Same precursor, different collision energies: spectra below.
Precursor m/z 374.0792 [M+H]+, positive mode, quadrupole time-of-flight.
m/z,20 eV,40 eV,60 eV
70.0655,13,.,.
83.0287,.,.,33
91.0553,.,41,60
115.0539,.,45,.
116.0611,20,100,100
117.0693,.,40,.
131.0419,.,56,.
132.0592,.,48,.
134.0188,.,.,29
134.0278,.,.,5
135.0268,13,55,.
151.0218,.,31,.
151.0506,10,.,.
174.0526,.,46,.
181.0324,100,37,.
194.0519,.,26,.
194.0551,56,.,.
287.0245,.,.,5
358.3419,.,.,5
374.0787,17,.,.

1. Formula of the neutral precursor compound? C15H14F3N3O3S
2. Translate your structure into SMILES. c1ccc2c(c1)C(NC(=O)c1cc(C(F)(F)F)nn1C)CCS2(=O)=O
